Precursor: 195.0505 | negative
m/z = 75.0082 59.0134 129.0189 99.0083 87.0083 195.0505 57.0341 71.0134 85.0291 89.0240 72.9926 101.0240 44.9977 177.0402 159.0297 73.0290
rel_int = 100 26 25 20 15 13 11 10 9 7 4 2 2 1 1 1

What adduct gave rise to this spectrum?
[M-H]-
Give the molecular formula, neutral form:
C6H12O7
Annotated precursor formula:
C6H11O7-
For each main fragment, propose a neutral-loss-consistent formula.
129.0189 C5H5O4-; 75.0082 C2H3O3-; 59.0134 C2H3O2-
Equivalents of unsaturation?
1
Class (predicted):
Carbohydrates and carbohydrate conjugates
Natural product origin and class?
Carbohydrates / Saccharides
Which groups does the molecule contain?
carboxylic acid, alcohol
Propose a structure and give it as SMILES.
O=C(O)C(O)C(O)C(O)C(O)CO
Common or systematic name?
gluconic acid
Known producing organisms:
Escherichia coli, Arabidopsis thaliana, among others
Instrument:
Orbitrap ID-X
Which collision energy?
NCE 30%
